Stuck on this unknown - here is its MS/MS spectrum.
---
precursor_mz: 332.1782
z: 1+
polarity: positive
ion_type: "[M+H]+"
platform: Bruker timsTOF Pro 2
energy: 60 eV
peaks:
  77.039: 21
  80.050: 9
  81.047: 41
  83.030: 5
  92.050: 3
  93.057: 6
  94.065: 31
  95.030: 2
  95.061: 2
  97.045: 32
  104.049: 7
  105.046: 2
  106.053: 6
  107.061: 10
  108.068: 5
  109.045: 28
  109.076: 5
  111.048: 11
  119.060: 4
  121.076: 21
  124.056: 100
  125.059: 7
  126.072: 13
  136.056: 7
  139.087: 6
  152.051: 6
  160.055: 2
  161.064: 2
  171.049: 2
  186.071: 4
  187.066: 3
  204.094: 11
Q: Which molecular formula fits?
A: C18H22FN3O2
Q: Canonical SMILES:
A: Cc1ccc(NC(=O)C2CCOC2c2cnn(C(C)C)c2)cc1F
